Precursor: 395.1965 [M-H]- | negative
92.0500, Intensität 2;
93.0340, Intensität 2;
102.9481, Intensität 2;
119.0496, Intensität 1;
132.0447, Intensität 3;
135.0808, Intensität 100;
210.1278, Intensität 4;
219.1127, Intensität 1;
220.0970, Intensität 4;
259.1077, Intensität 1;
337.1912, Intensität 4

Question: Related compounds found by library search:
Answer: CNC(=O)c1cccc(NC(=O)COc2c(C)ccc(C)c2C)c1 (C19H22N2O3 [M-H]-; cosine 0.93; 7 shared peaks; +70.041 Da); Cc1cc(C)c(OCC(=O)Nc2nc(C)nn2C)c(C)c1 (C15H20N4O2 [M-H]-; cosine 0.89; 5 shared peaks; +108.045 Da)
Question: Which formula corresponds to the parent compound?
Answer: C23H28N2O4
Question: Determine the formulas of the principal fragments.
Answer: 337.1912 C21H25N2O2-, 210.1278 C15H16N-, 135.0808 C9H11O-
Question: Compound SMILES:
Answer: c1cc(NC(=O)COc2ccccc2C(C)C)ccc1C(=O)NCC1CCCO1
Question: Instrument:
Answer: Orbitrap ID-X
Question: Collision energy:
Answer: NCE 60
